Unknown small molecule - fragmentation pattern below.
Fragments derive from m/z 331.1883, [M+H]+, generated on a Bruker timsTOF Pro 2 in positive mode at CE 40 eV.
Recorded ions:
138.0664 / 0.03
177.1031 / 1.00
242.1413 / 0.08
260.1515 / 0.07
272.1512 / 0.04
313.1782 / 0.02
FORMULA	C16H22N6O2
SMILES	NC(=O)CCn1ccc(NC(=O)c2cc(C3CCCCC3)n[nH]2)n1
